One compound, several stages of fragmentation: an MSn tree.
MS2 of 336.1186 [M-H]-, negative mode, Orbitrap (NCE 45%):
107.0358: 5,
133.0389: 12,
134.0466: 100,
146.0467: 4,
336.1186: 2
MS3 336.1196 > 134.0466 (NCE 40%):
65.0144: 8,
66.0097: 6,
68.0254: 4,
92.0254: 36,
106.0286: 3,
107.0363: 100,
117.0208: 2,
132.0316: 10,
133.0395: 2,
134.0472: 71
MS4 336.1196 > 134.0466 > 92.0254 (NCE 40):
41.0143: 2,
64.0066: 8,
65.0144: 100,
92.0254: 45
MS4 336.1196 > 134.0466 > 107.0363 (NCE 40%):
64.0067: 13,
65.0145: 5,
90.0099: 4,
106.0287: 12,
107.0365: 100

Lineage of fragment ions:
C14H13F3N7- -(C9H9F3N2)-> C5H4N5- -(CH2N2)-> C4H2N3-
C14H13F3N7- -(C9H9F3N2)-> C5H4N5- -(CHN)-> C4H3N4-
Formula	C14H14F3N7
Smiles	FC(F)(F)c1nc(CNc2ncnc3nc[nH]c23)c2n1CCCC2
Name	N-{[3-(trifluoromethyl)-5H,6H,7H,8H-imidazo[1,5-a]pyridin-1-yl]methyl}-7H-purin-6-amine
